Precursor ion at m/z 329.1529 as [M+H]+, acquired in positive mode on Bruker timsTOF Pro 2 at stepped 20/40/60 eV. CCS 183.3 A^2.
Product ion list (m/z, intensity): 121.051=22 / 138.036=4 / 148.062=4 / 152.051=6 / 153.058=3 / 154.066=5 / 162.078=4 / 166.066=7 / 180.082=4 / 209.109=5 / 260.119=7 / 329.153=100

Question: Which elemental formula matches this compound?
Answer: C16H17FN6O
Question: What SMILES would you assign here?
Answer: COc1cc(N2CCN(c3ccc4nncn4n3)CC2)ccc1F
